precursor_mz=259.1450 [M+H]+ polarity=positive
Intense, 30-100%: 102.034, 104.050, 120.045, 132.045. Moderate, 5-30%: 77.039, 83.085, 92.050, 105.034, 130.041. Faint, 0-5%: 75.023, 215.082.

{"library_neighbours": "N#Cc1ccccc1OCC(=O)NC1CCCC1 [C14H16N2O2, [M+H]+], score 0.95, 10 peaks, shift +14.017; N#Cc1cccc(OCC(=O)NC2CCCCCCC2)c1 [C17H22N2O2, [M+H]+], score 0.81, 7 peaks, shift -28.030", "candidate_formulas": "C15H18N2O2 (+3.5 ppm), C9H20F2N2O4 (-5.4 ppm), C12H22ClF3 (+5.9 ppm), C8H15FN8O (+9.4 ppm); 14 CHNOPSFCl formulas within 10 ppm", "formula": "C15H18N2O2", "fragments": "132.045 C8H6NO+, 120.045 C7H6NO+, 105.034 C7H5O+, 104.050 C7H6N+, 102.034 C7H4N+, 92.050 C6H6N+, 83.085 C6H11+, 77.039 C6H5+", "smiles": "N#Cc1ccccc1OCC(=O)NC1CCCCC1", "instrument": "Bruker timsTOF Pro 2", "collision_energy": "40 eV", "ccs": "162.0"}
